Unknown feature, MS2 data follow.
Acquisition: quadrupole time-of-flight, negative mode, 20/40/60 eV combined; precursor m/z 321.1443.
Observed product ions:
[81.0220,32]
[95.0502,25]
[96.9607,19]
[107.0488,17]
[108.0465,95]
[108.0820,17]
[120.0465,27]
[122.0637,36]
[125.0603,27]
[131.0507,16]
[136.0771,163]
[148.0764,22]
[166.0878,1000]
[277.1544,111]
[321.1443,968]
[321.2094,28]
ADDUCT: [M-H]-
FORMULA: C16H22N2O5
SMILES: Cc1cc(C2(C(=O)N3CCCC(C(=O)O)C3)CCOCC2)on1
